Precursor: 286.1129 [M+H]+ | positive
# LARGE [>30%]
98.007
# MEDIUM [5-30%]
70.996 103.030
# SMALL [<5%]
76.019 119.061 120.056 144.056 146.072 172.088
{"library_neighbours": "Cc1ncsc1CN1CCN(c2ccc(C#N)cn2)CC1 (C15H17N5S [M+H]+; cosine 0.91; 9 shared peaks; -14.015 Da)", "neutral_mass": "285.1048", "formula": "C14H15N5S", "smiles": "N#Cc1ccc(N2CCN(Cc3cncs3)CC2)nc1", "name": "6-{4-[(1,3-thiazol-5-yl)methyl]piperazin-1-yl}pyridine-3-carbonitrile", "instrument": "Bruker timsTOF Pro 2", "collision_energy": "60 eV", "ccs": "171.5"}
